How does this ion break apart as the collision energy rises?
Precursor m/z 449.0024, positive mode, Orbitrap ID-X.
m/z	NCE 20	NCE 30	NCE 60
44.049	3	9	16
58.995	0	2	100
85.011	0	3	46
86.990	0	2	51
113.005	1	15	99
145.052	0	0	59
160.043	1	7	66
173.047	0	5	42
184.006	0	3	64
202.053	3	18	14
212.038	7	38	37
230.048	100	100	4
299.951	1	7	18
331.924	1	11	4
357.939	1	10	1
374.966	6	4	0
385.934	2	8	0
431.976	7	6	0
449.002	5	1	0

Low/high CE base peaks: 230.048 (C9H12NO4S+) / 58.995 (C2H3S+).
{"adduct": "[M+H]+", "formula": "C15H17IN2O4S", "smiles": "CCOC(=O)C(N)CSC1CC(=O)N(c2ccc(I)cc2)C1=O", "name": "ethyl S-[1-(4-iodophenyl)-2,5-dioxopyrrolidin-3-yl]cysteinate"}
